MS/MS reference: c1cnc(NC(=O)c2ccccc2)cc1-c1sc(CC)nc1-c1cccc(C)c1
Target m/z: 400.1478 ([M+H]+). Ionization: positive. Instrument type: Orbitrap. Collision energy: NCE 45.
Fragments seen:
| m/z | rel. int. | ion |
|---|---|---|
| 77.0385 | 4 | C6H5+ |
| 95.0490 | 7 |  |
| 105.0334 | 100 | C7H5O+ |
| 180.0807 | 2 |  |
| 197.0417 | 2 |  |
| 224.0528 | 16 |  |
| 252.0841 | 5 |  |
| 264.0715 | 7 | C16H12N2S+ |
| 278.0872 | 3 | C17H14N2S+ |
| 279.0951 | 80 | C17H15N2S+ |
| 297.1055 | 11 |  |
| 382.1367 | 8 | C24H20N3S+ |
| 400.1478 | 4 | C24H22N3OS+ |
